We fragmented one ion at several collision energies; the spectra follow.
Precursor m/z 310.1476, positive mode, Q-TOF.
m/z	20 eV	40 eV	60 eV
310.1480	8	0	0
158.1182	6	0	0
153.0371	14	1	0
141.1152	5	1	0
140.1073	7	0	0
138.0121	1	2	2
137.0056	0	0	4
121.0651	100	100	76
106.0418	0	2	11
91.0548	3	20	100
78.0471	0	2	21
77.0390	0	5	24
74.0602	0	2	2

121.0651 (C8H9O+) dominates at low energy and 91.0548 (C7H7+) at high energy.
Adduct: [M+H]+
Fragments: 153.0371 C8H9OS+, 121.0651 C8H9O+, 106.0418 C7H6O+, 91.0548 C7H7+, 78.0471 C6H6+, 77.0390 C6H5+
Formula: C16H23NO3S
Smiles: COc1cccc(CS(=O)C(C)C(=O)NC2CCCC2)c1
Name: N-cyclopentyl-2-[(3-methoxyphenyl)methanesulfinyl]propanamide
